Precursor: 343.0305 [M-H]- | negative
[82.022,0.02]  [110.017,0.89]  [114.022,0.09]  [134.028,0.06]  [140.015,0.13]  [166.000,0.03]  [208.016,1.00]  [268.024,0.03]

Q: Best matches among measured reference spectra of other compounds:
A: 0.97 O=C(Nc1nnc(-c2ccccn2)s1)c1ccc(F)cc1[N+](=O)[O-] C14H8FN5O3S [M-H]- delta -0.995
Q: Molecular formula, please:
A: C15H9FN4O3S
Q: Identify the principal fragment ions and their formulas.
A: 140.015 C6H3FNO2-
Q: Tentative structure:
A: O=C(Nc1nnc(-c2ccccc2)s1)c1ccc(F)cc1[N+](=O)[O-]
Q: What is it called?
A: 4-fluoro-2-nitro-N-(5-phenyl-1,3,4-thiadiazol-2-yl)benzamide
Q: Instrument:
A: Bruker timsTOF Pro 2
Q: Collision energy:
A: 40 eV
Q: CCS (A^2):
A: 176.9
